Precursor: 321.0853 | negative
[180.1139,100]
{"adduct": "[M-H]-", "neutral_mass": "322.0922", "formula": "C14H18N4OS2", "rdbe": "8", "smiles": "O=C(Nc1nnc(-c2ccsc2)s1)N1CCCCCCC1", "instrument": "Bruker timsTOF Pro 2", "collision_energy": "60 eV", "ccs": "181.3"}
